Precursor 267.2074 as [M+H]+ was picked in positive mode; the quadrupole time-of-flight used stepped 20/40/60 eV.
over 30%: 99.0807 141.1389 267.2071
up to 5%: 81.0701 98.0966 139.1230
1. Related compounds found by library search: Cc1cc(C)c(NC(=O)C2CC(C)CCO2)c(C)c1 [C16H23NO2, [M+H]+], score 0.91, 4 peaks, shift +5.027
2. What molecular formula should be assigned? C15H26N2O2
3. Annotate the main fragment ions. 141.1389 C8H17N2+; 139.1230 C8H15N2+; 99.0807 C6H11O+
4. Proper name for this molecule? 2-(2-methyloxane-2-carbonyl)-octahydro-1H-pyrido[1,2-a]pyrazine
5. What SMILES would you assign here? CC1(C(=O)N2CCN3CCCCC3C2)CCCCO1
